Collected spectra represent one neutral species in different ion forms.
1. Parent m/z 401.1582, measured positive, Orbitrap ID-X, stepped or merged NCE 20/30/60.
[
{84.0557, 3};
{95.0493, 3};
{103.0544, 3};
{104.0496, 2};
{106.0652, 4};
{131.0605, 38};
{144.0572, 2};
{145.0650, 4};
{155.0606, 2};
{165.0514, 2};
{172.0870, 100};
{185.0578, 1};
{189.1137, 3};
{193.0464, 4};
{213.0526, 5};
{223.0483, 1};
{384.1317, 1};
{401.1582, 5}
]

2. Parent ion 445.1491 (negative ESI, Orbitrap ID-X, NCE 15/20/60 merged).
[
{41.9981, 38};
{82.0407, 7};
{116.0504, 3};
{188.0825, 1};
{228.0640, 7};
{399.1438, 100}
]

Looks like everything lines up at 400.1509 from 401.1582 as [M+H]+; 400.1509 from 445.1491 as [M+HCOO]- neutral.
Question: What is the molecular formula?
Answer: C21H19F3N4O
Question: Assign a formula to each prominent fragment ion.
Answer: from the [M+H]+ precursor, 213.0526 C11H8F3O+, 193.0464 C11H7F2O+, 172.0870 C10H10N3+, 145.0650 C10H9O+, 106.0652 C7H8N+
Question: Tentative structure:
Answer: c1cc(C(F)(F)F)ccc1C1CC1C(=O)NC(c1ccccc1)c1n[nH]c(C)n1
Question: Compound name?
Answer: N-[(5-methyl-1H-1,2,4-triazol-3-yl)(phenyl)methyl]-2-[4-(trifluoromethyl)phenyl]cyclopropane-1-carboxamide
